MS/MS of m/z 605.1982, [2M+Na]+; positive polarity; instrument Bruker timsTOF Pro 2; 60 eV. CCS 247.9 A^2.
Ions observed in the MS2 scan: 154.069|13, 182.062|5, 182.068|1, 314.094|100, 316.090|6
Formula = C14H17N3O2S
Smiles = CC1CCc2c(sc(=O)n2Cc2noc(C3CC3)n2)C1
Name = 3-[(5-cyclopropyl-1,2,4-oxadiazol-3-yl)methyl]-6-methyl-2,3,4,5,6,7-hexahydro-1,3-benzothiazol-2-one
